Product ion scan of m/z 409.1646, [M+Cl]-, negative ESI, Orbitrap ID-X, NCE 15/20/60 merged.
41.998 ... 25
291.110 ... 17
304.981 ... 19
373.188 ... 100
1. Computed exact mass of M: 374.1954
2. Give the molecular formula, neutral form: C19H26N4O4
3. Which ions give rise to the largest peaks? 373.188 C19H25N4O4-, 41.998 CNO-
4. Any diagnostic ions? 41.998 = cyanate
5. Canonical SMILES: COc1ccccc1N1CCC(NC(=O)CN2C(=O)NC(C)(C)C2=O)CC1
